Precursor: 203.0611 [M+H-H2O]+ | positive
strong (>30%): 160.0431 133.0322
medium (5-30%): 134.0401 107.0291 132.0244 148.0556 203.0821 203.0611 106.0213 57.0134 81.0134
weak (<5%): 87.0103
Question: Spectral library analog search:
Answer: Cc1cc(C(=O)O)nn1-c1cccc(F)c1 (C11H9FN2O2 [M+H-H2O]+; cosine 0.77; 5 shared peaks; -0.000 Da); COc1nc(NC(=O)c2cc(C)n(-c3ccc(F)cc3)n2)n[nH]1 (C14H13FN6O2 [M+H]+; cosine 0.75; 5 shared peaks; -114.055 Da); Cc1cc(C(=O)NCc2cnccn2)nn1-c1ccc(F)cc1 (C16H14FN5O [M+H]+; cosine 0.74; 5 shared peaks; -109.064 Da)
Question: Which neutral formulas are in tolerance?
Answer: C8H13ClF4 (+0.9 ppm), C11H9FN2O2 (-1.9 ppm), C6H10ClFN6 (+2.0 ppm), C14H8N2O (+3.3 ppm), C12H13O2P (-4.2 ppm)
Question: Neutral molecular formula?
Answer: C11H9FN2O2
Question: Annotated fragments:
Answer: 160.0431 C9H5FN2+
Question: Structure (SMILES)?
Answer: Cc1cc(C(=O)O)nn1-c1ccc(F)cc1
Question: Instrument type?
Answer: Orbitrap ID-X, MSn scans merged into one pseudo-MS2
Question: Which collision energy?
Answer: merged NCE 20/40/45/60
